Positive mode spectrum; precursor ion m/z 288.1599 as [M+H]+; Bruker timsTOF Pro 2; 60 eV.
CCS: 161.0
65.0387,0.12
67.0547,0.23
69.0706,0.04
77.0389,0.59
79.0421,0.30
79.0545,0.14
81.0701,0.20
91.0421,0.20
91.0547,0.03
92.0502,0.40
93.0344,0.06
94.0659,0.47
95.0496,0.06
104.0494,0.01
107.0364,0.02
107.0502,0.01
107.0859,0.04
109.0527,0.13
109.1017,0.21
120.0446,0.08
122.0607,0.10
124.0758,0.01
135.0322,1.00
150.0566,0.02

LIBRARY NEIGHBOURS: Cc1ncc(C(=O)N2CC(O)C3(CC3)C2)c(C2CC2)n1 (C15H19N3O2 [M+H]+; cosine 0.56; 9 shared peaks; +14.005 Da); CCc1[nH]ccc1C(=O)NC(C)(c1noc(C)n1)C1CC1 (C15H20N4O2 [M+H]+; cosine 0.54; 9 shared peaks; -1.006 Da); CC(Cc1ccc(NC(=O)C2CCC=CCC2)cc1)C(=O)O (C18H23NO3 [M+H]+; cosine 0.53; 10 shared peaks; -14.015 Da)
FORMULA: C17H21NO3
GROUPS: imide, methoxy, benzene ring
NAME: 3-(2-methoxyphenyl)-1,8,8-trimethyl-3-azabicyclo[3.2.1]octane-2,4-dione
SMILES: c1ccc(N2C(=O)C3CCC(C)(C2=O)C3(C)C)c(OC)c1
